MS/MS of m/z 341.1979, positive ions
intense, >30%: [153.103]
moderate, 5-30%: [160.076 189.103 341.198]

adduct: [M+H]+
candidate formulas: C19H24N4O2 (+2.1 ppm), C16H28ClF3N2 (+3.9 ppm), C16H34ClO3P (-8.2 ppm); 39 CHNOPSFCl formulas within 10 ppm
formula: C19H24N4O2
fragments: 189.103 C11H13N2O+, 160.076 C10H10NO+, 153.103 C8H13N2O+
rdbe: 10
smiles: Cn1nccc1C1OCCC1CNCc1ccc2c(c1)C(=O)NCC2
instrument: Bruker timsTOF Pro 2
collision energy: 20 eV
ccs: 176.1
